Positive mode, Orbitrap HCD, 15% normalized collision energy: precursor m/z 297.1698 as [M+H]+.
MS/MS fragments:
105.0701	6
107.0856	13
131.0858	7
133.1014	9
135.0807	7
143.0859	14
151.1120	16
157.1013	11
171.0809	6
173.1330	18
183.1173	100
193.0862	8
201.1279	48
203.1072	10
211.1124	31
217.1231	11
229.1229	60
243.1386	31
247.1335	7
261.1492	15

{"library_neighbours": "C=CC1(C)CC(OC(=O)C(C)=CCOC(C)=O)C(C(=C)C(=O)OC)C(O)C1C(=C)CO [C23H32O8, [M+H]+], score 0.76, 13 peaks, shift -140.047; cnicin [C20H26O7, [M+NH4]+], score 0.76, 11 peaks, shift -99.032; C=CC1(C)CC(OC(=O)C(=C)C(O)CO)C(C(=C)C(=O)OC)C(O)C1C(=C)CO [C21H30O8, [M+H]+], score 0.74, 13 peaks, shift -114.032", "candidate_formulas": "C16H24O5 (+0.5 ppm), C10H17FN10 (+1.2 ppm), C17H20N4O (-4.0 ppm); 11 CHNOPSFCl formulas within 5 ppm", "formula": "C16H24O5", "class": "Prenol lipids / Sesquiterpenoids", "np_class": "Terpenoids / Sesquiterpenoids", "groups": "ester, alcohol, methoxy", "name": "METHYL 2-[4-ETHENYL-2,6-DIHYDROXY-3-(3-HYDROXYPROP-1-EN-2-YL)-4-METHYLCYCLOHEXYL]PROP-2-ENOATE", "smiles": "C=CC1(C)CC(O)C(C(=C)C(=O)OC)C(O)C1C(=C)CO", "reported_from": "Centaurea aspera"}
